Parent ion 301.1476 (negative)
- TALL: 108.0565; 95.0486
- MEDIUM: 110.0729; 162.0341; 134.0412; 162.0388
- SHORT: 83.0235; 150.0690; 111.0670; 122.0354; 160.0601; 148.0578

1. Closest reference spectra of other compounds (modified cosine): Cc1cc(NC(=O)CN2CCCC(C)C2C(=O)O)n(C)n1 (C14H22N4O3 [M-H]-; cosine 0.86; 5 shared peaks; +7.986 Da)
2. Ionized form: [M-H]-
3. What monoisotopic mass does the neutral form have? 302.1543
4. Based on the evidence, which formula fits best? C16H19FN4O
5. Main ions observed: 162.0388 C9H5FNO-; 150.0690 C7H8N3O-; 134.0412 C8H5FN-; 110.0729 C5H8N3-; 108.0565 C5H6N3-
6. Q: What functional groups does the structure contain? amide; aniline nitrogen; benzene ring; pyrazole; aryl fluoride
7. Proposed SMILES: Cc1cc(NC(=O)CN2CCCc3cc(F)ccc32)n(C)n1
8. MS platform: Bruker timsTOF Pro 2
9. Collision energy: 60 eV
10. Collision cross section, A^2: 175.6
